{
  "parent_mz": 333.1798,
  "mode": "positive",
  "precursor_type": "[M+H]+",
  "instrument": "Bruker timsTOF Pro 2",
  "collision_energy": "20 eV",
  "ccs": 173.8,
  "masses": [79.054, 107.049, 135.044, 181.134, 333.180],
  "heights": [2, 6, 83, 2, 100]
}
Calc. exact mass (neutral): 332.1736
Molecular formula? C18H24N2O4
Top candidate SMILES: NC(=O)C1CCC(C2CCN(C(=O)c3ccoc3C3CC3)CC2)O1
